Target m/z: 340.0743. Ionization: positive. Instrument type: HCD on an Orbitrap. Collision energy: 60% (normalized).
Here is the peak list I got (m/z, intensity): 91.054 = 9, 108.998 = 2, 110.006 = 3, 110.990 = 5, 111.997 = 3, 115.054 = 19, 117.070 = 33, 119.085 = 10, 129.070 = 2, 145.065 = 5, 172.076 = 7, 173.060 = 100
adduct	[M+H]+
formula	C17H13N3O3S
rdbe	13
name	3,6-dimethyl-N-[4-(2-thienyl)-1,2,5-oxadiazol-3-yl]-1-benzofuran-2-carboxamide
smiles	Cc1ccc2c(C)c(C(=O)Nc3nonc3-c3cccs3)oc2c1
